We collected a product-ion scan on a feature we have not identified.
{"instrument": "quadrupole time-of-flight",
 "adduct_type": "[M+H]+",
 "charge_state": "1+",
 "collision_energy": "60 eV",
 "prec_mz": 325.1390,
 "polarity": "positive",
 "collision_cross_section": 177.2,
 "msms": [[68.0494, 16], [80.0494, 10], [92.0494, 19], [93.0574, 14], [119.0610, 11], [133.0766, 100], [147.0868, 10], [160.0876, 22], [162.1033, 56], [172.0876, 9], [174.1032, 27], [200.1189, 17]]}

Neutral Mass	324.1310
Precursor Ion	C14H16F3N6+
Fragments	174.1032 C10H12N3+; 172.0876 C10H10N3+; 162.1033 C9H12N3+; 160.0876 C9H10N3+; 133.0766 C8H9N2+; 119.0610 C7H7N2+
Formula	C14H15F3N6
Rdbe	9
Groups	pyrimidine, trifluoromethyl
Smiles	C(F)(F)(F)c1nnc2n1CCN(c1cc(C)nc(C3CC3)n1)C2
